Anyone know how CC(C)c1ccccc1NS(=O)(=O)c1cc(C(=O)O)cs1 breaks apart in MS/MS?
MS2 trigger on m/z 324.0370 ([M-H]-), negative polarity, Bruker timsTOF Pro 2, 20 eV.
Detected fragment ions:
324.038:468[C14H14NO4S2-] 216.085:24 198.060:768[C9H12NO2S-] 134.098:999[C9H12N-] 80.981:70[C4HS-]
Ion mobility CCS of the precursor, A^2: 171.4
